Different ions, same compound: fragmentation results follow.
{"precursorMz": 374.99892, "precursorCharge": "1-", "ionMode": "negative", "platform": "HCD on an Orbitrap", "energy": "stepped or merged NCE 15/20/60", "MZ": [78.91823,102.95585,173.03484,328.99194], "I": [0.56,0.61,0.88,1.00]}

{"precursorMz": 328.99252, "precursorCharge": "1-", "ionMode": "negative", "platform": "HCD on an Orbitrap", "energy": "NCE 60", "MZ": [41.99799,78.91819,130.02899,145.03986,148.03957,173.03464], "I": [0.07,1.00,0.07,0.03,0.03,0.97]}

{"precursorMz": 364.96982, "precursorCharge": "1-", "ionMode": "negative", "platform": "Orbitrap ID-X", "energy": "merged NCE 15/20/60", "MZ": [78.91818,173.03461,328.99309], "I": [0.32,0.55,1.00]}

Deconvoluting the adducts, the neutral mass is 330.0007 from 374.99892 as [M+HCOO]-; 329.9998 from 328.99252 as [M-H]-; 330.0004 from 364.96982 as [M+Cl]-.
formula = C15H11BrN2O2
fragments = from the [M+HCOO]- precursor, 328.99194 C15H10BrN2O2-; 173.03484 C9H5N2O2-; 78.91823 Br-
name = 4-bromo-N-(2-oxoindolin-5-yl)benzamide
smiles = O=C1Cc2cc(NC(=O)c3ccc(Br)cc3)ccc2N1
